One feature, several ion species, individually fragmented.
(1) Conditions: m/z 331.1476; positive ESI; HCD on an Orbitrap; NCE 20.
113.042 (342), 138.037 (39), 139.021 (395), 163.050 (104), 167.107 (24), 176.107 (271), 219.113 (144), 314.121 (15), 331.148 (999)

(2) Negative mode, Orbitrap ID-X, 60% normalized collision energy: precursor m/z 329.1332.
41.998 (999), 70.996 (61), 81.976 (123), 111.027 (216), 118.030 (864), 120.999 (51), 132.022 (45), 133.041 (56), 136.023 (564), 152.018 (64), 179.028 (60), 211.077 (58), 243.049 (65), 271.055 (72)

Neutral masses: 330.1403 from 331.1476 as [M+H]+; 330.1405 from 329.1332 as [M-H]-.
1. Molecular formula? C18H22N2O2S
2. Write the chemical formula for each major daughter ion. from the [M-H]- precursor, 271.055 C14H11N2O2S-, 136.023 C7H6NS-, 118.030 C7H4NO-, 111.027 C6H7S-, 41.998 CNO-
3. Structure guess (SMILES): CCCCOc1cccc(C=NNC(=O)c2csc(C)c2C)c1
4. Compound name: N'-(3-butoxybenzylidene)-4,5-dimethyl-3-thiophenecarbohydrazide
